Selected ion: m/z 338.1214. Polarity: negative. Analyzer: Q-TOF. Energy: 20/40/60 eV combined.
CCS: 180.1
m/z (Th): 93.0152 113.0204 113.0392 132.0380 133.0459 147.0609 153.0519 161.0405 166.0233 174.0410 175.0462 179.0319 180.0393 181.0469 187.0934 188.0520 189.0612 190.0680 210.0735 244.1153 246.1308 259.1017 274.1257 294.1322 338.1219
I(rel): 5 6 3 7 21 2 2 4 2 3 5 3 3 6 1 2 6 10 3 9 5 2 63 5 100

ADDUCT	[M-H]-
NEUTRAL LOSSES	CO2 (carbon dioxide) to 294.1322
FORMULA	C17H19F2NO4
RDBE	8
SMILES	c1(C2CC2C(=O)N(CC(=O)O)C2CCOCC2)ccc(F)cc1F
